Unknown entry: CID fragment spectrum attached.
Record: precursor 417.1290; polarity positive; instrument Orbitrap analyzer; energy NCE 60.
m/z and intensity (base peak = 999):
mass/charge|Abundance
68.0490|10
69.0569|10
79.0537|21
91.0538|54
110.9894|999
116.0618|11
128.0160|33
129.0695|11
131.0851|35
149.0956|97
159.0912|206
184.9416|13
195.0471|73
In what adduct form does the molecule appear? [M+H]+. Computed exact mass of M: 416.1228. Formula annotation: C21H24N2O3S2. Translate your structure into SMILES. O=C(NC1CC2CC1CN2S(=O)(=O)c1ccc2c(c1)CCCC2)c1cccs1.
